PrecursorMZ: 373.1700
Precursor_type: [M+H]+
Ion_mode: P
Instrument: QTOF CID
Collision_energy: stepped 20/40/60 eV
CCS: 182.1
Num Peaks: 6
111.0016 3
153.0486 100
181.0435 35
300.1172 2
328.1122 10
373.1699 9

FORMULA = C19H24N4O2S
SMILES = CN(C)C(=O)C(Cc1ccccc1)NC(=O)C1CCCN1c1nccs1
NAME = N,N-dimethyl-3-phenyl-2-{[1-(1,3-thiazol-2-yl)pyrrolidin-2-yl]formamido}propanamide
